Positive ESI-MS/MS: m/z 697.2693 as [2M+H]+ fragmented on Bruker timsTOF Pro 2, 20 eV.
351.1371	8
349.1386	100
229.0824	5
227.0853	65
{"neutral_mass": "348.1308", "formula": "C18H21FN2O2S", "smiles": "Cc1ccc(NC(C)c2ccccc2F)cc1N1CCCS1(=O)=O"}
